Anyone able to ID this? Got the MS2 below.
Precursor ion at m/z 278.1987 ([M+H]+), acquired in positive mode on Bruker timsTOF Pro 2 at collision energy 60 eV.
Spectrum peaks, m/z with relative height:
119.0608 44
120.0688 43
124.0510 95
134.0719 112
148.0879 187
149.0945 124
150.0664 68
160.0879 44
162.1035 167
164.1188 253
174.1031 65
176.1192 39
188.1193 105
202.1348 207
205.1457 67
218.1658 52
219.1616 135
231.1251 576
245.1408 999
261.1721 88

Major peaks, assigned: 245.1408 C13H17N4O+; 231.1251 C12H15N4O+; 202.1348 C12H16N3+; 164.1188 C9H14N3+; 148.0879 C8H10N3+. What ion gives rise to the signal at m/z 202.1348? C12H16N3+. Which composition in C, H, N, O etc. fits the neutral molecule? C14H23N5O. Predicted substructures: aniline nitrogen; urea; piperidine; pyrimidine. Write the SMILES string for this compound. CC(C)(C)c1nccc(N2CCC(NC(N)=O)CC2)n1.
